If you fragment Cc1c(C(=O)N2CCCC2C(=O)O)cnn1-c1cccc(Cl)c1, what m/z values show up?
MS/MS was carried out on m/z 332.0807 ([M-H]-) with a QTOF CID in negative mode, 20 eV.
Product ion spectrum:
114.0560   0.047
161.0722   0.027
191.0382   0.937
217.0182   0.071
288.0904   0.518
314.0701   0.072
332.0807   1.000
Collision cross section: 178.9
